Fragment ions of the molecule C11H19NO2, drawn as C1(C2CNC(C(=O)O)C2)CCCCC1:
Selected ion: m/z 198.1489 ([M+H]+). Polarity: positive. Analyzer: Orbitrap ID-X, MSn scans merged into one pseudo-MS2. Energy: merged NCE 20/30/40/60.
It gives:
44.049 0.03 / 55.054 0.22 / 56.049 0.05 / 67.054 0.12 / 70.065 0.07 / 79.054 0.02 / 81.070 0.06 / 83.085 0.04 / 109.101 0.07 / 152.143 1.00 / 198.149 0.27
